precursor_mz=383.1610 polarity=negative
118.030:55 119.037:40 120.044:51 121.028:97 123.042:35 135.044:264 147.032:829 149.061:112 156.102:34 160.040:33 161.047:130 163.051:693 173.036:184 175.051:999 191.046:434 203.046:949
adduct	[M-H]-
neutral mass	384.1685
formula	C21H24N2O5
groups	amide, lactam, benzene ring
smiles	CCOc1ccc(CCNC(=O)c2ccc3c(c2)OCC(=O)N3)cc1OCC
instrument	Bruker timsTOF Pro 2
collision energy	60 eV
ccs	203.0
